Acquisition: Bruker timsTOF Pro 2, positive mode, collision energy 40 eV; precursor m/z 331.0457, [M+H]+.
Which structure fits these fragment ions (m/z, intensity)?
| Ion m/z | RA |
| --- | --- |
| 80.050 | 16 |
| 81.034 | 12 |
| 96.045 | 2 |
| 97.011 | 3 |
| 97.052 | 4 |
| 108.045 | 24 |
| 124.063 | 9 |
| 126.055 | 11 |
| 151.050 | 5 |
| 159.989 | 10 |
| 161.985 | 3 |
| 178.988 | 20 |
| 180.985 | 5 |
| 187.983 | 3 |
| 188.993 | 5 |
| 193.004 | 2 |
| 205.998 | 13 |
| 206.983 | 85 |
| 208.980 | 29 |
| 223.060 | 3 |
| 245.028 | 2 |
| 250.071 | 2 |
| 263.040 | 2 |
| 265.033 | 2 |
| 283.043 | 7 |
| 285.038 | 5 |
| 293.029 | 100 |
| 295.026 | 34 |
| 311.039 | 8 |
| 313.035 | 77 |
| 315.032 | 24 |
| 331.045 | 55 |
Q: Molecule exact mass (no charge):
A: 330.0383
Q: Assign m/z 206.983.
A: C8H3ClF3O+
Q: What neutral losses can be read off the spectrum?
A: H2O (water) to 313.035
Q: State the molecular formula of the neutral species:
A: C14H10ClF3N2O2
Q: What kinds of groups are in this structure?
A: amide, benzene ring, pyridine, trifluoromethyl, aryl chloride
Q: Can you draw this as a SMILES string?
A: Cc1cc(NC(=O)c2cc(Cl)cc(C(F)(F)F)c2)c[nH]c1=O
Q: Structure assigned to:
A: 3-chloro-N-(5-methyl-6-oxo-1,6-dihydropyridin-3-yl)-5-(trifluoromethyl)benzamide
